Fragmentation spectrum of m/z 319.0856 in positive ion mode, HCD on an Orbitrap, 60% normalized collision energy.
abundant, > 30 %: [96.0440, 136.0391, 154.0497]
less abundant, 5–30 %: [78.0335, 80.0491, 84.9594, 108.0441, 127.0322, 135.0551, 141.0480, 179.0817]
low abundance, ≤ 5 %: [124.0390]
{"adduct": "[M+H]+", "neutral_mass": "318.0787", "formula": "C14H14N4O3S", "groups": "amide; lactam; methoxy; pyridine; piperazine; thiazole", "smiles": "COc1ncccc1C(=O)N1CCN(c2nccs2)C(=O)C1"}
